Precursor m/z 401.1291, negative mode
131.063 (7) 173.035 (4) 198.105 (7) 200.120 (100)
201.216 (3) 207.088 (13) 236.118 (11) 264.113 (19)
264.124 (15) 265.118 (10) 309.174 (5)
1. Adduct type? [M-H]-
2. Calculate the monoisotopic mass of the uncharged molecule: 402.1362
3. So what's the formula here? C19H22N4O4S
4. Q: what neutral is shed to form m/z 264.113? C3H7NO3S
5. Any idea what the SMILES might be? c1oc(S(=O)(=O)N(C)C)cc1C(=O)N1CCCC(c2nc3ccccc3[nH]2)C1
6. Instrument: Bruker timsTOF Pro 2
7. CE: 40 eV
8. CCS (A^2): 210.7
